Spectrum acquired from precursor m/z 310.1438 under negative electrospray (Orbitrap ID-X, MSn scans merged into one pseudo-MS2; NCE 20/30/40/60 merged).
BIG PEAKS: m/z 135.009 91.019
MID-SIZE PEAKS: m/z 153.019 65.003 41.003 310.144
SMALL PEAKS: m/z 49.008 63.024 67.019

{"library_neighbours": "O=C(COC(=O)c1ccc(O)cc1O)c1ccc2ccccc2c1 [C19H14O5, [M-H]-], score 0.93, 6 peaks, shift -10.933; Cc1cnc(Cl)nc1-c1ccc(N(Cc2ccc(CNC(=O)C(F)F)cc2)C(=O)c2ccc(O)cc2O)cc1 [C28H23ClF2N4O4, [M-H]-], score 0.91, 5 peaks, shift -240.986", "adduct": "[M-H]-", "formula": "C19H21NO3", "smiles": "O=C(c1ccc(O)cc1O)N1CCCCC1Cc1ccccc1"}
